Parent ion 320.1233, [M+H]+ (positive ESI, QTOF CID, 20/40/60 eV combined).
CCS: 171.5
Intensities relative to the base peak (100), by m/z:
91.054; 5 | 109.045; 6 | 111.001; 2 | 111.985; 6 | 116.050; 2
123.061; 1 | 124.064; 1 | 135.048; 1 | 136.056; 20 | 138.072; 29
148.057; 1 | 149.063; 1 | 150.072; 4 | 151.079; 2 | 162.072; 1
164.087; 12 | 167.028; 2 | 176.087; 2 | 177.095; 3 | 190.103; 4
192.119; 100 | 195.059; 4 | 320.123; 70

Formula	C16H18FN3OS
Groups	amide, aniline nitrogen, benzene ring, piperidine, thiazole, aryl fluoride
Smiles	Cc1ccc(F)c(N2CCC(NC(=O)c3cscn3)CC2)c1
